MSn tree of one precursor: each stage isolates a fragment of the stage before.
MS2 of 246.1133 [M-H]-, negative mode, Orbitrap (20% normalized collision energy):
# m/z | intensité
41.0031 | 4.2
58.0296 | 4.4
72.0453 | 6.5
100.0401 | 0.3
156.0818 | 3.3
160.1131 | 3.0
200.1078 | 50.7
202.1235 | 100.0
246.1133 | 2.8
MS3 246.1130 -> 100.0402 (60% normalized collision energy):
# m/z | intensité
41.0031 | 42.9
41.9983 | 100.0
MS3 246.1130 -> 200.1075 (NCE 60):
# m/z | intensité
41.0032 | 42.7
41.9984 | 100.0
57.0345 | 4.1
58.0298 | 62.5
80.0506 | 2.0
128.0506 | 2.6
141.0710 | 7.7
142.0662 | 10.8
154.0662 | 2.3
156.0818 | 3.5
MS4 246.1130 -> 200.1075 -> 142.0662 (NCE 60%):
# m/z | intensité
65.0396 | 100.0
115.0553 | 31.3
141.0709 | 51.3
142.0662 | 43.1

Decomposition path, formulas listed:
C14H16NO3- -(CH2O2)-> C13H14NO- -(C3H6O)-> C10H8N-
1. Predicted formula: C14H17NO3
2. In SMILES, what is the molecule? CC(=O)N1CCC(C(=O)O)(c2ccccc2)CC1
